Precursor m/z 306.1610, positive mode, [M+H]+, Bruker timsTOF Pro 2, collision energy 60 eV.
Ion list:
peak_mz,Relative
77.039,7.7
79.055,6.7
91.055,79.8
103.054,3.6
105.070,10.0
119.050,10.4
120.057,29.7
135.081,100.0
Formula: C19H19N3O
Smiles: COc1ccc(CNc2ccc(-c3ccccc3)nn2)cc1C
